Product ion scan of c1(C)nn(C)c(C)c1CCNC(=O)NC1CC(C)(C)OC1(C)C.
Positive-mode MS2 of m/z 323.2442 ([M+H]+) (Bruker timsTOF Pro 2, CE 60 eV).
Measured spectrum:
BIG PEAKS | 137.1082
MID-SIZE PEAKS | 180.1135 122.0845 121.0768 109.0768 82.0667 81.0581 80.0507
CCS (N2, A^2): 181.0
